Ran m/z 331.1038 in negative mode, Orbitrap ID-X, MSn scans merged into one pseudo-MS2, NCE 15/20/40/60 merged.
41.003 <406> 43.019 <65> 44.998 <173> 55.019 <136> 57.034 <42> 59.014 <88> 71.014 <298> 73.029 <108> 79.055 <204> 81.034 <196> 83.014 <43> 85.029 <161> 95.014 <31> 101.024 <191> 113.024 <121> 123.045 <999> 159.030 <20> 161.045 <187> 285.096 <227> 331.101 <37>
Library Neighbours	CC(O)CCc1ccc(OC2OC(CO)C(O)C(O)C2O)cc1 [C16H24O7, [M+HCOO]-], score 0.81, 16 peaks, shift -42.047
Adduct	[M+HCOO]-
Candidate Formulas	C9H23ClN4S2 (+1.2 ppm), C13H18O7 (+1.2 ppm), C11H18ClF3N2O (-1.3 ppm), C10H19FO8 (-2.8 ppm); 16 CHNOPSFCl formulas within 5 ppm
Formula	C13H18O7
Class	Organooxygen compounds / Carbohydrates and carbohydrate conjugates
Smiles	c1(O)cc(C)cc(OC2OC(CO)C(O)C(O)C2O)c1
Name	Orcinol glucoside
